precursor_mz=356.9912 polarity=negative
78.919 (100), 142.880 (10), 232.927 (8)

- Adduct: [M-H]-
- Give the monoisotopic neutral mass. 357.9987
- Formula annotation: C13H15BrN2O3S
- Peak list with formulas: 232.927 C7H6BrO2S-; 78.919 Br-
- Single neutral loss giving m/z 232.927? C6H8N2O
- Diagnostic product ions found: 78.919 = bromide
- In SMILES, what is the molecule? CCc1onc(C)c1NS(=O)(=O)c1cc(C)ccc1Br
- Instrument: Bruker timsTOF Pro 2
- Which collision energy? 40 eV
- CCS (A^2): 165.5
